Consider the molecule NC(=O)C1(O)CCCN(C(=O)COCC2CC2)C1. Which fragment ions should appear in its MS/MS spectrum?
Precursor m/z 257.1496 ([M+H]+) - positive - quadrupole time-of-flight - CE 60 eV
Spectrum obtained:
67.042	9	C4H5N+
67.055	2	C5H7+
70.066	2	C4H8N+
71.050	4	C4H7O+
72.045	4	C3H6NO+
80.050	9	C5H6N+
82.066	38	C5H8N+
84.081	17	C5H10N+
98.060	5	C5H8NO+
100.076	100	C5H10NO+
110.061	23	C6H8NO+
112.076	29	C6H10NO+
116.071	3	C5H10NO2+
